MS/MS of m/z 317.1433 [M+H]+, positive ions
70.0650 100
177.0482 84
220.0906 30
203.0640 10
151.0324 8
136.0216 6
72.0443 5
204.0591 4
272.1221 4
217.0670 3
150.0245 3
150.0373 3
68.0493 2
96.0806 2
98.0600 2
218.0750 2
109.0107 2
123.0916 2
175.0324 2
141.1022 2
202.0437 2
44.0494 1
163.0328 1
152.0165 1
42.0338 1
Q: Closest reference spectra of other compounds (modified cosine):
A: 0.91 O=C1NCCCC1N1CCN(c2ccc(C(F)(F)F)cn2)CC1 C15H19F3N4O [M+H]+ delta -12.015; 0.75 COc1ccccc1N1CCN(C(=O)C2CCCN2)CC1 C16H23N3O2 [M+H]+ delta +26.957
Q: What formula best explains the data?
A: C16H20N4OS
Q: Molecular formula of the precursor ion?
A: C16H21N4OS+
Q: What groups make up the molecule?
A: lactam, tertiary amine, benzene ring, piperazine
Q: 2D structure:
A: C1CN(C2CCCNC2=O)CCN1c1nsc2ccccc12
Q: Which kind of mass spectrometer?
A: Orbitrap ID-X
Q: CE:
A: 60% (normalized)
